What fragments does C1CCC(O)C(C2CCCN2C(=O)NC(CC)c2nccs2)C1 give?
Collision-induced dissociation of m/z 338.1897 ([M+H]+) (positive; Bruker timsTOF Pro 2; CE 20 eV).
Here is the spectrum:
over 30% | 170.155
5 to 30% | 338.191, 320.180, 196.134, 169.044, 152.144, 126.038, 114.056
up to 5% | 143.065
